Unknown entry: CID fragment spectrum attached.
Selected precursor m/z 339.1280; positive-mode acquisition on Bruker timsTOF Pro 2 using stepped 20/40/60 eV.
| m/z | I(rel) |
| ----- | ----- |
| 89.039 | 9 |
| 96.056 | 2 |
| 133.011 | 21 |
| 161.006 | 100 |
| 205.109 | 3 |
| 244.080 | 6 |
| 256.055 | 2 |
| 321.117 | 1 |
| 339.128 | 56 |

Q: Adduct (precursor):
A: [M+H]+
Q: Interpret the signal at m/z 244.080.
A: C14H14NOS+
Q: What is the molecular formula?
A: C18H18N4OS
Q: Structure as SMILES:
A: O=C(c1cc2ccccc2s1)N1CCC(Nc2cccnn2)CC1
Q: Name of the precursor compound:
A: N-[1-(1-benzothiophene-2-carbonyl)piperidin-4-yl]pyridazin-3-amine
